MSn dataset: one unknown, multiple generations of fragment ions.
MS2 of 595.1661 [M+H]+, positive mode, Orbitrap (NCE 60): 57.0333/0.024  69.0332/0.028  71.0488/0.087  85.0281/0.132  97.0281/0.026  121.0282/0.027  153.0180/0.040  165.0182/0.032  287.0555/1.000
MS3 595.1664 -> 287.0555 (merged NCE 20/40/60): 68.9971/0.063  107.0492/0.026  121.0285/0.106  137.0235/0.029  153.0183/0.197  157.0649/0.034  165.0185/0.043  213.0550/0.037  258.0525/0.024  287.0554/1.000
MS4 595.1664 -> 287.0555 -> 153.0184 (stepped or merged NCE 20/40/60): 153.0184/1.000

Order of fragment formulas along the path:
C27H31O15+ -(C12H20O9)-> C15H11O6+ -(C8H6O2)-> C7H5O4+
Q: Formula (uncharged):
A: C27H30O15
Q: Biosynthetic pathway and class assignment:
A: Shikimates and Phenylpropanoids > Flavonoids
Q: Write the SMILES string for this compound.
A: CC1OC(OC2C(Oc3cc(O)c4c(=O)c(O)c(-c5ccc(O)cc5)oc4c3)OC(CO)C(O)C2O)C(O)C(O)C1O
Q: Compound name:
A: kaempferol-7-O-hexosyl(1-2)deoxyhexoside
Q: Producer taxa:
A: Camellia sinensis
